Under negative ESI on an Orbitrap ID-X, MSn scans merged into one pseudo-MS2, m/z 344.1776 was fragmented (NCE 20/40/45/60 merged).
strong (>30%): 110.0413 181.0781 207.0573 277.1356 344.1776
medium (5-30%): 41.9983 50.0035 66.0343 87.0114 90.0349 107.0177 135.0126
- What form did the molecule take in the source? [M-H]-
- Neutral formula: C19H24FN3O2
- Major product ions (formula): 277.1356 C15H18FN2O2-, 207.0573 C10H8FN2O2-, 181.0781 C9H10FN2O-, 135.0126 C7H2FNO-, 110.0413 C6H5FN-, 90.0349 C6H4N-, 87.0114 C6HN-, 66.0343 C4H4N-
- Do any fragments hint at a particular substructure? 41.9983 = cyanate
- Tentative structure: CC(C)CC(C(=O)Nc1ccc(F)c(C(=O)N(C)C)c1)n1cccc1
- What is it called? 2-fluoro-N,N-dimethyl-5-{[4-methyl-2-(1H-pyrrol-1-yl)pentanoyl]amino}benzamide
